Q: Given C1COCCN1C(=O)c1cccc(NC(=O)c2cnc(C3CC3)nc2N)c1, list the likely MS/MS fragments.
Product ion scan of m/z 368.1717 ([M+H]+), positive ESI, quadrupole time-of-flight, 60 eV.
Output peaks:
strong (>30%): 134.0724 [C7H8N3+] 162.0672 [C8H8N3O+] 107.0610 [C6H7N2+]
medium (5-30%): 133.0638 95.0248 92.0500 [C6H6N+] 83.0612 120.0450 [C7H6NO+] 117.0454 [C7H5N2+] 80.0508 [C5H6N+] 196.0515 [C11H6N3O+] 168.0559 141.0462 [C9H5N2+] 106.0407 [C5H4N3+] 169.0393 [C10H5N2O+]
weak (<5%): 68.0141 [C3H2NO+]
CCS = 187.5
